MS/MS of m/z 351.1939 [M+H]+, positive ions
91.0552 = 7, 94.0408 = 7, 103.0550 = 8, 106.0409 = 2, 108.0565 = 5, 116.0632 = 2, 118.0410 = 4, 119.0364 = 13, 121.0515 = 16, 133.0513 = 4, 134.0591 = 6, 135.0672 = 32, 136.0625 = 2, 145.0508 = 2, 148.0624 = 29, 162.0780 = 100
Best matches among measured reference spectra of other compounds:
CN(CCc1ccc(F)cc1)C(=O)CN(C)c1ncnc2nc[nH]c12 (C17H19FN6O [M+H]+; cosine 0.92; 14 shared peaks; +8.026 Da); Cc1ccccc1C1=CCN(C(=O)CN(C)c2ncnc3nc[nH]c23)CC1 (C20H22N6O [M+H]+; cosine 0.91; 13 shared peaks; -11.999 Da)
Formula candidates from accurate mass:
C17H31ClO5 (+1.8 ppm), C19H22N6O (+3.2 ppm), C12H27N6O4P (+9.9 ppm); 41 CHNOPSFCl formulas within 10 ppm
What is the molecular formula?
C19H22N6O
Formula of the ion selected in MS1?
C19H23N6O+
Peak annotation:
162.0780 C7H8N5+, 148.0624 C6H6N5+, 134.0591 C8H8NO+, 133.0513 C6H5N4+, 121.0515 C5H5N4+, 119.0364 C5H3N4+, 103.0550 C8H7+, 91.0552 C7H7+
Annotation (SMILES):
CN(CC1(c2ccccc2)CC1)C(=O)CN(C)c1ncnc2nc[nH]c12
Instrument:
Bruker timsTOF Pro 2
CE:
60 eV
CCS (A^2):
184.2
